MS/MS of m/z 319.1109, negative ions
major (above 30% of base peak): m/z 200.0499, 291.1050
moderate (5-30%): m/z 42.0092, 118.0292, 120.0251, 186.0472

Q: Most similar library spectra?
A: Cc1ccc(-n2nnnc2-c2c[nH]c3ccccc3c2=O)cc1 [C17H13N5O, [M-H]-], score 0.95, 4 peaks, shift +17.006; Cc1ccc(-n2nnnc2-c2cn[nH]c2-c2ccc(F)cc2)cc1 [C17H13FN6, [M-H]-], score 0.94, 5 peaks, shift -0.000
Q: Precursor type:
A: [M-H]-
Q: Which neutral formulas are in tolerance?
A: C19H16F4 (-2.0 ppm), C13H24ClF3OS (-2.1 ppm), C14H22FO5P (-2.2 ppm), C12H22ClN4O2P (+4.0 ppm), C16H20N2O3S (-4.0 ppm); 30 CHNOPSFCl formulas within 5 ppm
Q: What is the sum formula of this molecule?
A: C16H20N2O3S
Q: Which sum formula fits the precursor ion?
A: C16H19N2O3S-
Q: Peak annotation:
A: 118.0292 C7H4NO-
Q: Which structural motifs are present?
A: urea; furan; thiophene
Q: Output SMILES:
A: O=C(NC1CCOCC1)N(Cc1ccoc1)Cc1cccs1
Q: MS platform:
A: Orbitrap ID-X
Q: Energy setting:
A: 30% (normalized)
